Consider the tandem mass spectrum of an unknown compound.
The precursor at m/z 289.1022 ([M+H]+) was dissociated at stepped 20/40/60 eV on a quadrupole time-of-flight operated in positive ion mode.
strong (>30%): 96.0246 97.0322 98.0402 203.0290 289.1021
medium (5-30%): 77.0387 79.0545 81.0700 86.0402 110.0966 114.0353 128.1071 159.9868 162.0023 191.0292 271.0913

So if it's [M+H]+, the molecule itself is 289.1022 - 1.0073 = 288.0949 Da.
My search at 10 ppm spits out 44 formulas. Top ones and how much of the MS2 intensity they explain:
C13H21O3PS +0.1 ppm, 52%
C10H11F3N6O +1.0 ppm, 87%
C12H17FN2O3S +1.8 ppm, 100%
C7H18ClFN6OS +4.8 ppm, 57%
C13H10F2N6 +4.9 ppm, 72%
A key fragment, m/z 159.9868, matches C5H3FNO2S+ derived from C12H17FN2O3S and has no counterpart in C10H11F3N6O.
On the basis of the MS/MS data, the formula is C12H17FN2O3S (+1.8 ppm; 5 rings and double bonds).
Product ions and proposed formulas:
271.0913 C12H16FN2O2S+, loss of water (H2O)
203.0290 C7H8FN2O2S+, loss of C5H10O
191.0292 C6H8FN2O2S+, loss of C6H10O
162.0023 C5H5FNO2S+, loss of C7H13NO
128.1071 C7H14NO+, loss of C5H4FNO2S
110.0966 C7H12N+, loss of C5H6FNO3S
98.0402 C5H5FN+, loss of C7H13NO3S
96.0246 C5H3FN+, loss of C7H15NO3S
81.0700 C6H9+, loss of C6H9FN2O3S
On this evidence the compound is 5-fluoro-N-[(1-hydroxycyclopentyl)methyl]-N-methylpyridine-3-sulfonamide (C12H17FN2O3S), SMILES C1CCC(O)(CN(C)S(=O)(=O)c2cncc(F)c2)C1.
